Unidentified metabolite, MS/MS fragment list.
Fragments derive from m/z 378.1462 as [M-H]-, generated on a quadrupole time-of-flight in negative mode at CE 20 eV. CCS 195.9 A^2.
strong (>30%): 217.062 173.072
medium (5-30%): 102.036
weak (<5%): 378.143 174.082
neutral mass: 379.1532
precursor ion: C21H20N3O4-
fragments: 217.062 C11H9N2O3-; 173.072 C10H9N2O-; 102.036 C7H4N-
formula: C21H21N3O4
rdbe: 13
groups: ester, amide, benzene ring
smiles: CCc1ccccc1NC(=O)COC(=O)c1nn(CC)c(=O)c2ccccc12
